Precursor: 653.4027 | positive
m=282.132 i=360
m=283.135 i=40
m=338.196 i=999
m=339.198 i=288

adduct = [2M+Na]+
formula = C17H25N5O
smiles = Cc1cnn(CCNC(=O)c2cc(C3CC3)nn2C(C)(C)C)c1
instrument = Bruker timsTOF Pro 2
collision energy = 60 eV
ccs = 273.4
